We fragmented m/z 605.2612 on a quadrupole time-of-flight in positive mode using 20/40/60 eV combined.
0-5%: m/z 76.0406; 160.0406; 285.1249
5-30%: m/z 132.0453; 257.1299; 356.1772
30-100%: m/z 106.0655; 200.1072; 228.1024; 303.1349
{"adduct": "[2M+H]+", "formula": "C16H18N2O4", "smiles": "O=C(O)CNC(=O)Cc1ccc(NC(=O)C2CC=CC2)cc1"}
